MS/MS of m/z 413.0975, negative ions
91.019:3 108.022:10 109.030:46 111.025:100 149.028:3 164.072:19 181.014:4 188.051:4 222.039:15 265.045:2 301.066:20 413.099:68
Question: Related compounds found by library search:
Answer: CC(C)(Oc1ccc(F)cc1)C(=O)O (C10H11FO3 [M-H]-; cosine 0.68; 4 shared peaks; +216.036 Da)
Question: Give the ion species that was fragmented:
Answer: [M-H]-
Question: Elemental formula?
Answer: C21H19FN2O4S
Question: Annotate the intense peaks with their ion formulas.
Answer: 301.066 C15H13N2O3S-, 164.072 C9H10NO2-, 111.025 C6H4FO-
Question: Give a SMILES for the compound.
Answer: O=C(Cc1csc(COc2ccc(F)cc2)n1)NCC1COc2ccccc2O1
Question: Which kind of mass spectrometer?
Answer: Bruker timsTOF Pro 2
Question: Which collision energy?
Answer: stepped 20/40/60 eV
Question: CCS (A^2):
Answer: 206.6
